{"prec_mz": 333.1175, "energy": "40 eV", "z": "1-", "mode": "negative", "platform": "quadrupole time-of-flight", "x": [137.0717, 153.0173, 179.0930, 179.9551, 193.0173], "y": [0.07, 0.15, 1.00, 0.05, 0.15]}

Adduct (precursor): [M-H]-
Monoisotopic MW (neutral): 334.1241
What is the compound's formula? C16H16F2N4O2
Identify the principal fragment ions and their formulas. 179.0930 C8H11N4O-, 153.0173 C8H3F2O-, 137.0717 C7H9N2O-
SMILES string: Nc1nc(O)cc(C2CCN(C(=O)Cc3cccc(F)c3F)C2)n1
